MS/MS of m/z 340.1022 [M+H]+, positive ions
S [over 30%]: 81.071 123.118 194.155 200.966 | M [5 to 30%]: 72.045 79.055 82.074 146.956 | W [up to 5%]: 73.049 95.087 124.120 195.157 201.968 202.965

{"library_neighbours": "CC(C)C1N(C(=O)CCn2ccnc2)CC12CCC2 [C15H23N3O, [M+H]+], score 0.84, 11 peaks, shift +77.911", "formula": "C15H22BrN3O", "fragments": "200.966 C6H6BrN2O+, 194.155 C12H20NO+, 123.118 C9H15+, 81.071 C6H9+, 72.045 C3H6NO+", "groups": "amide; pyrazole; aryl bromide", "smiles": "CC(NC(=O)CCn1cc(Br)cn1)C1CC2CCC1C2", "instrument": "Bruker timsTOF Pro 2", "collision_energy": "40 eV", "ccs": "178.5"}
